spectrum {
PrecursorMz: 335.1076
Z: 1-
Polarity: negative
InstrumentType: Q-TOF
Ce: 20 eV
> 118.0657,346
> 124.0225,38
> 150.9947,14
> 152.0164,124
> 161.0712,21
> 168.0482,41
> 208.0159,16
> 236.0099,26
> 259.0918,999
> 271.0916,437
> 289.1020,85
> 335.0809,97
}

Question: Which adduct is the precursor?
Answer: [M+HCOO]-
Question: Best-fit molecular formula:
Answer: C15H18N2O2S
Question: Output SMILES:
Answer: Cc1ccsc1CNC(=O)NC(CO)c1ccccc1
